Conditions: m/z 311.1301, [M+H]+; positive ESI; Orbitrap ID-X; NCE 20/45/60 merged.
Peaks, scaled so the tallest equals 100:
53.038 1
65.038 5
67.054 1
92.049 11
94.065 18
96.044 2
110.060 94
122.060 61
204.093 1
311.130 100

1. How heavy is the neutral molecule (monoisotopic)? 310.1230
2. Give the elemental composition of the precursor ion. C17H16FN4O+
3. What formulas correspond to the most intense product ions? 122.060 C7H8NO+; 110.060 C6H8NO+; 94.065 C6H8N+
4. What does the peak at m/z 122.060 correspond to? C7H8NO+
5. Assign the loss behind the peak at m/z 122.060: C10H8FN3
6. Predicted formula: C17H15FN4O
7. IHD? 12
8. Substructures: methoxy, aniline nitrogen, benzene ring, pyridine, pyrimidine, aryl fluoride
9. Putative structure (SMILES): n1cnc(-c2ccccc2)c(F)c1NCc1cccnc1OC
